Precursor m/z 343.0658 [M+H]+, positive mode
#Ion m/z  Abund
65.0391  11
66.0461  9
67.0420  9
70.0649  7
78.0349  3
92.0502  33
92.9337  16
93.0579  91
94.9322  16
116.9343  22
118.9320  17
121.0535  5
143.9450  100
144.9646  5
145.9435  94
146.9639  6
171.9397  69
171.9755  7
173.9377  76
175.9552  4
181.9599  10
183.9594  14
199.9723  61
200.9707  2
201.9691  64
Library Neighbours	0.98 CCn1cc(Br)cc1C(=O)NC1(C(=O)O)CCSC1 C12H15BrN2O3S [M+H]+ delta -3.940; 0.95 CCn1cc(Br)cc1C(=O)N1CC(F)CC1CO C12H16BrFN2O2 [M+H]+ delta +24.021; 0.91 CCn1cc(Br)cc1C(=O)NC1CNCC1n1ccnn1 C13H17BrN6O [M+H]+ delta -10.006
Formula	C14H19BrN2O3
Fragments	199.9723 C7H7BrNO+, 171.9397 C5H3BrNO+, 143.9450 C4H3BrN+, 93.0579 C6H7N+, 92.0502 C6H6N+
Smiles	O=C(O)C(C)CN(C(=O)c1cc(Br)cn1CC)C1CC1
Instrument	Bruker timsTOF Pro 2
Collision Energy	60 eV
Ccs	168.8
